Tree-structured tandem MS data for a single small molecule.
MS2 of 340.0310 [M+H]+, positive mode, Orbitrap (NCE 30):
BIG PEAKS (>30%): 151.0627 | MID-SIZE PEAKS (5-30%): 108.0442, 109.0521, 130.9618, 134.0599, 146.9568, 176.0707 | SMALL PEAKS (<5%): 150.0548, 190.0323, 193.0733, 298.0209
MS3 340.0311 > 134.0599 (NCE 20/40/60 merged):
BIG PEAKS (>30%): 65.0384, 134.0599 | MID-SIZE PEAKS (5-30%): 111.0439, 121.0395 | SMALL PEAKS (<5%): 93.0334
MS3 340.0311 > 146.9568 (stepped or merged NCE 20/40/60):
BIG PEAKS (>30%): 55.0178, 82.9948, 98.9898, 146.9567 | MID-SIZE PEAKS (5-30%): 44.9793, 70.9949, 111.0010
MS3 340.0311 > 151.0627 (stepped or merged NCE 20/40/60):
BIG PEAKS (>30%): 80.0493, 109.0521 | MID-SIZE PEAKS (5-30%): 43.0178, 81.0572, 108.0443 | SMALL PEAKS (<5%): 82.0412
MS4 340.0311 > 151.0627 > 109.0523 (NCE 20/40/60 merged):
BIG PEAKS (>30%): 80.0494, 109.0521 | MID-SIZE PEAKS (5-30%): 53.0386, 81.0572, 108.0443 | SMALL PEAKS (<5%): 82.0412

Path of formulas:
C14H14NO5S2+ -(C6H6O4S2)-> C8H8NO+
C14H14NO5S2+ -(C10H11NO3)-> C4H3O2S2+
C14H14NO5S2+ -(C6H5O3S2)-> C8H9NO2+ -(C2H2O)-> C6H7NO+
1. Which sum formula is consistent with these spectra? C14H13NO5S2
2. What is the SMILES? C(C)(=O)N(c1ccc(OC(C)=O)cc1)S(=O)(=O)c1cccs1
